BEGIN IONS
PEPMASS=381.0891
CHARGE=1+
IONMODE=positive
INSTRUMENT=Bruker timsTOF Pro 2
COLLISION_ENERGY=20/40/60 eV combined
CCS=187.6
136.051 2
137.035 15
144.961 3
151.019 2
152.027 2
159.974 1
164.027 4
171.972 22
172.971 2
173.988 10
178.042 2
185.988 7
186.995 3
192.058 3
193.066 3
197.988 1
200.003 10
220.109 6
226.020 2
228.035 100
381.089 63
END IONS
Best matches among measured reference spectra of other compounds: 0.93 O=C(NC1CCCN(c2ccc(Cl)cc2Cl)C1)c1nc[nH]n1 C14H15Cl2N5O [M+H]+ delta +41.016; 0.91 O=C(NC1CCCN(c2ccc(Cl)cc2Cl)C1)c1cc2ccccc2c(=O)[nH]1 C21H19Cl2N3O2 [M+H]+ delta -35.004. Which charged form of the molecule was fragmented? [M+H]+. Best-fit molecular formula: C17H18Cl2N4O2. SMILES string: O=C(NC1CCCN(c2ccc(Cl)cc2Cl)C1)c1cc2n(n1)CCO2.
